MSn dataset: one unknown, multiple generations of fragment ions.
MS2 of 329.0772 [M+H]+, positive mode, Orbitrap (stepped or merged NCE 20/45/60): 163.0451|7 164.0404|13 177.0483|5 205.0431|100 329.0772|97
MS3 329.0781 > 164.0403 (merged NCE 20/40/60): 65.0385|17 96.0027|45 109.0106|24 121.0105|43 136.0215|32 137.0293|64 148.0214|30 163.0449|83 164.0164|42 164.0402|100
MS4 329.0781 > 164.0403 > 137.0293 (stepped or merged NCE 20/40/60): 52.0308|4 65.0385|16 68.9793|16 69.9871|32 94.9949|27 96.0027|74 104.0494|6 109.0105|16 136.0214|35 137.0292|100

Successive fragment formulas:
C17H17N2OS2+ -(C9H9OS)-> C8H8N2S+ -(CHN)-> C7H7NS+
- State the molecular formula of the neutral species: C17H16N2OS2
- Proposed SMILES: Cc1ccc(SCC(=O)Nc2ccc3nc(C)sc3c2)cc1
